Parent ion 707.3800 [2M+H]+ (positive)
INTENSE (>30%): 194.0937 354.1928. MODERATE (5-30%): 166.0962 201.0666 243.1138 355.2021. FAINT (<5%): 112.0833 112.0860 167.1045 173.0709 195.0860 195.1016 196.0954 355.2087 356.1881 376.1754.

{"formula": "C19H23N5O2", "fragments": "354.1928 C19H24N5O2+; 243.1138 C14H15N2O2+; 201.0666 C11H9N2O2+", "rdbe": "11", "smiles": "c1(C(C)C)ccc(-c2noc(CCC(=O)Nc3cc(CC)n[nH]3)n2)cc1", "instrument": "Bruker timsTOF Pro 2", "collision_energy": "40 eV", "ccs": "253.5"}
